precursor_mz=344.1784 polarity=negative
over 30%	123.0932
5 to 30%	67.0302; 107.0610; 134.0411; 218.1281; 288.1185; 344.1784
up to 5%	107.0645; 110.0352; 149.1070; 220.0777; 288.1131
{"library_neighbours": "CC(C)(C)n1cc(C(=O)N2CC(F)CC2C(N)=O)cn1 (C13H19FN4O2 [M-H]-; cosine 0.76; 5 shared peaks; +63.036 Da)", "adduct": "[M-H]-", "candidate_formulas": "C19H24FN3O2 (+1.2 ppm), C9H25F2N9OS (-4.1 ppm), C22H23N3O (+4.5 ppm), C14H30F2NO4P (-6.9 ppm); 37 CHNOPSFCl formulas within 10 ppm", "formula": "C19H24FN3O2", "fragments": "123.0932 C7H11N2-; 107.0610 C6H7N2-; 67.0302 C3H3N2-", "rdbe": "9", "smiles": "N(C(=O)c1cnn(C(C)(C)C)c1)C1(c2cccc(F)c2)CCOCC1", "name": "1-tert-butyl-N-[4-(3-fluorophenyl)oxan-4-yl]-1H-pyrazole-4-carboxamide", "instrument": "Bruker timsTOF Pro 2", "collision_energy": "40 eV", "ccs": "190.5"}
